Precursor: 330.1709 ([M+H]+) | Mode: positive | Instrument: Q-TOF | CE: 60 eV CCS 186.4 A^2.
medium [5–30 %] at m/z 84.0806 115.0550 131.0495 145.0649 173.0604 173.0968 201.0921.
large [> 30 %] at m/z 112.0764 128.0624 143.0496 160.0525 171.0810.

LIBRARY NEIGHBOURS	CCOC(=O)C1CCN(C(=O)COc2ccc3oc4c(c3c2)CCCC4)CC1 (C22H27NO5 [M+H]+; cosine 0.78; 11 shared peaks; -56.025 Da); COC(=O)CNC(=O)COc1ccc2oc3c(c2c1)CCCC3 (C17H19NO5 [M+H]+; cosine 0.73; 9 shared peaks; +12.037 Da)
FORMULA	C19H23NO4
GROUPS	amide, alcohol, benzene ring, pyrrolidine, furan
SMILES	O=C(COc1ccc2oc3c(c2c1)CCCC3)N1CCCC1CO
